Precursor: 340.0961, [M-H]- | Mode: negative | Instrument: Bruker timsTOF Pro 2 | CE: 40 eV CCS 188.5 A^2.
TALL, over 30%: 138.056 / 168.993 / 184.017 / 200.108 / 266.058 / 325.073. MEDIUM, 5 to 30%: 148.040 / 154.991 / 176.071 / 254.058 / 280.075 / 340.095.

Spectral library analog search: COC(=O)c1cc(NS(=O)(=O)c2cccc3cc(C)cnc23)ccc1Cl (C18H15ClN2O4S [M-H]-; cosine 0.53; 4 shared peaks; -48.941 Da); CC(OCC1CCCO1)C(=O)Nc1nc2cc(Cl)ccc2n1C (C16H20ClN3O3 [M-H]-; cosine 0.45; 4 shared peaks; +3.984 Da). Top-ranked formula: C16H20ClNO5. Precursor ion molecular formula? C16H19ClNO5-. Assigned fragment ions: 325.073 C15H16ClNO5-, 266.058 C13H13ClNO3-, 200.108 C13H14NO-, 184.017 C8H7ClNO2-, 138.056 C7H8NO2-. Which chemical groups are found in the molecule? carboxylic acid, amide, methoxy, benzene ring, aryl chloride. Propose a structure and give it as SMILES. COc1cc(CNC(=O)C2CCC(C(=O)O)C2)cc(Cl)c1OC.
